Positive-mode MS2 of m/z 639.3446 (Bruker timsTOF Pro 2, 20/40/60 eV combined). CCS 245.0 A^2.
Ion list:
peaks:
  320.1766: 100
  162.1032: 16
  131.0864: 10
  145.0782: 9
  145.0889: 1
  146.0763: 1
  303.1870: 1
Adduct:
[2M+H]+
Deduce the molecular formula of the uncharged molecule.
C20H21N3O
Which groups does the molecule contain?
amide; benzene ring; pyridine
Enter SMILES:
O=C(NCCc1c[nH]c2ncccc12)C1CCCc2ccccc21
